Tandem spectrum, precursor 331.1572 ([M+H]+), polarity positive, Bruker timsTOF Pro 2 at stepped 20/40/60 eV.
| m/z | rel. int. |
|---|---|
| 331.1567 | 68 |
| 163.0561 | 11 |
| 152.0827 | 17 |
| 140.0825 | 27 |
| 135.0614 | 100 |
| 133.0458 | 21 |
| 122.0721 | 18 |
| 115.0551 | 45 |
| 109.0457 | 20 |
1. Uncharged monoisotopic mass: 330.1492
2. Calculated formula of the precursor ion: C17H20FN4O2+
3. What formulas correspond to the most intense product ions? 163.0561 C10H8FO+; 135.0614 C9H8F+; 133.0458 C9H6F+; 109.0457 C7H6F+
4. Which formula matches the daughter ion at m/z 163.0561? C10H8FO+
5. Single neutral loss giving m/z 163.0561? C7H12N4O
6. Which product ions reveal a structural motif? 109.0457 = fluorobenzyl
7. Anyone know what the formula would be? C17H19FN4O2
8. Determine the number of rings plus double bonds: 10
9. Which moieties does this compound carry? amide; benzene ring; aryl fluoride
10. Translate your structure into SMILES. O=C(NCC1CCOC1c1ncn[nH]1)C1(c2ccccc2F)CC1
11. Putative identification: 1-(2-fluorophenyl)-N-{[(2S,3S)-2-(1H-1,2,4-triazol-5-yl)oxolan-3-yl]methyl}cyclopropane-1-carboxamide
